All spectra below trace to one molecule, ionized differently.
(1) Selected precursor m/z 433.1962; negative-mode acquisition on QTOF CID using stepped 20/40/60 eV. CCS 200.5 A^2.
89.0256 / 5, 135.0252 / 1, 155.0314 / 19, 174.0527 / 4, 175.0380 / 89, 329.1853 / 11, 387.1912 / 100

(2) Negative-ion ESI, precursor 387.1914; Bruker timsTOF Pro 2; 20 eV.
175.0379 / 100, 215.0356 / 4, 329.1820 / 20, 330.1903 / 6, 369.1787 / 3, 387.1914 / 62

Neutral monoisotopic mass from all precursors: 388.1980 from 433.1962 as [M+HCOO]-; 388.1987 from 387.1914 as [M-H]-.
Which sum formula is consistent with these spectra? C19H27F3N2O3. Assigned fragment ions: from the [M+HCOO]- precursor, 387.1912 C19H26F3N2O3-; 329.1853 C17H24F3N2O-; 175.0380 C8H6F3O-; 174.0527 C8H7F3N-; 155.0314 C8H5F2O-. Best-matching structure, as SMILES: Cc1cc(C(F)(F)F)ccc1OCC(=O)NCC1CN(CC(C)C)CCO1.
